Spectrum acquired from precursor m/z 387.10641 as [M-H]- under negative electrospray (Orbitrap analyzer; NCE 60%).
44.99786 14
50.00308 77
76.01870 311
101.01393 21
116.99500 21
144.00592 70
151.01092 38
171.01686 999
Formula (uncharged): C19H15F3N4O2. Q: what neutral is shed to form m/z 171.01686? C12H12N2O2. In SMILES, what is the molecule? N#Cc1cc(C(=O)Nc2cccc(CN3CCCC3=O)c2)cnc1C(F)(F)F.
